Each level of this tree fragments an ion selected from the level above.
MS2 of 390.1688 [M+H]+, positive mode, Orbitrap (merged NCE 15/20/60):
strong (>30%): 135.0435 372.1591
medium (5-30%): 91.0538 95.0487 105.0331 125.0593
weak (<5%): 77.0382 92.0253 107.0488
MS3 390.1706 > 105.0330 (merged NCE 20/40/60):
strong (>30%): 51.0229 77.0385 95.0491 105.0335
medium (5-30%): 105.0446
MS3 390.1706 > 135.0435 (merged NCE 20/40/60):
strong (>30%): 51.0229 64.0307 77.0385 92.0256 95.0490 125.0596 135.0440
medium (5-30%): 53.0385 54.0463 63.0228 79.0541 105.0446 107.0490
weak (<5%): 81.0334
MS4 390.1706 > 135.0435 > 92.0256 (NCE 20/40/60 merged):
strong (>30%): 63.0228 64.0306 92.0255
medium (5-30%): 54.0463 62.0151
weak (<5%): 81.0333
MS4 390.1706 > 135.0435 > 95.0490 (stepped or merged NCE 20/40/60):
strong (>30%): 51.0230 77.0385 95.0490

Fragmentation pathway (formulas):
C24H24NO4+ -(C17H19NO3)-> C7H5O+
C24H24NO4+ -(C16H17NO2)-> C8H7O2+ -(C2H3O)-> C6H4O+
C24H24NO4+ -(C16H17NO2)-> C8H7O2+ -(C2O)-> C6H7O+
Formula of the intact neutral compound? C24H23NO4
Give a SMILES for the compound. CCC(Oc1cccc(NC(=O)c2cccc(OC)c2)c1)C(=O)c1ccccc1
